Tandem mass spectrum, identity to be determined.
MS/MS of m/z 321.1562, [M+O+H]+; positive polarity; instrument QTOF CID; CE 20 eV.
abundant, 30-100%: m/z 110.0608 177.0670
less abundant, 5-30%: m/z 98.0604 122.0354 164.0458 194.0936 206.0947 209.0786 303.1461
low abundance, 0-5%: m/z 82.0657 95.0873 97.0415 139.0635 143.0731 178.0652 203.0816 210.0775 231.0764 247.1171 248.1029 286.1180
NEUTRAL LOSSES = H2O (water) to 303.1461
FORMULA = C15H20N4O3
SMILES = CCc1ncc(CNC(=O)c2n[nH]c3c2CC(C)OC3C)o1
NAME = rac-(5R,7S)-N-[(2-ethyl-1,3-oxazol-5-yl)methyl]-5,7-dimethyl-1H,4H,5H,7H-pyrano[3,4-c]pyrazole-3-carboxamide
